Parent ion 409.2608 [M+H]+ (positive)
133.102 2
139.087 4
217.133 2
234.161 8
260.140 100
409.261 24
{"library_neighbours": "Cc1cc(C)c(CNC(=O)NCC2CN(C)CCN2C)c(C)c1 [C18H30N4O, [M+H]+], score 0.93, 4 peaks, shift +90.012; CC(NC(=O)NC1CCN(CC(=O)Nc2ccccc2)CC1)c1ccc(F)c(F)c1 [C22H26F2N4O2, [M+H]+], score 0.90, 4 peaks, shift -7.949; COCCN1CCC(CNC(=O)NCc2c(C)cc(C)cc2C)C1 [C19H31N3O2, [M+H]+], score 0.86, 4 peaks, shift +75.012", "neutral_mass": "408.2525", "formula": "C24H32N4O2", "fragments": "260.140 C14H18N3O2+, 234.161 C13H20N3O+, 139.087 C7H11N2O+", "groups": "amide; tertiary amine; urea; benzene ring; piperidine", "smiles": "CC(C)C(NC(=O)NC1CCN(CC(=O)Nc2ccccc2)CC1)c1ccccc1", "instrument": "Bruker timsTOF Pro 2", "collision_energy": "20 eV", "ccs": "209.6"}
